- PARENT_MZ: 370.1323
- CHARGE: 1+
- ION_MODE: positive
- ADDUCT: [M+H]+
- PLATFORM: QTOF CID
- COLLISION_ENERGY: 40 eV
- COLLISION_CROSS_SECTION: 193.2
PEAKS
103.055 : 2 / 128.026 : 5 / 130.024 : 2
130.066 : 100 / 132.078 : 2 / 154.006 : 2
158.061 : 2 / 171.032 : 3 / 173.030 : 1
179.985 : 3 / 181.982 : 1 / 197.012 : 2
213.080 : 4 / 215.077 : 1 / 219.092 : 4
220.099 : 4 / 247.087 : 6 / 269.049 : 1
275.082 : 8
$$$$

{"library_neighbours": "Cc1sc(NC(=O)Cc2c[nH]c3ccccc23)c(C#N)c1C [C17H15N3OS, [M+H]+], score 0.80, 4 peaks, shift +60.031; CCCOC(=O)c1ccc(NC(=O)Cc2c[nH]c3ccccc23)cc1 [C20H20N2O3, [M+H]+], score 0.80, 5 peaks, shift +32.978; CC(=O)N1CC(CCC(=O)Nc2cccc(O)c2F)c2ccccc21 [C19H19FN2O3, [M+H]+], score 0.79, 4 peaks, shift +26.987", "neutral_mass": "369.1244", "candidate_formulas": "C20H20ClN3O2 (+1.7 ppm), C11H24F4N3O2PS (-3.5 ppm), C17H24ClN3O2S (-7.5 ppm); 90 CHNOPSFCl formulas within 10 ppm", "formula": "C20H20ClN3O2", "groups": "amide; benzene ring; indole; aryl chloride", "name": "4-chloro-3-[2-(1H-indol-3-yl)acetamido]-N-(propan-2-yl)benzamide", "smiles": "CC(C)NC(=O)c1ccc(Cl)c(NC(=O)Cc2c[nH]c3ccccc23)c1"}
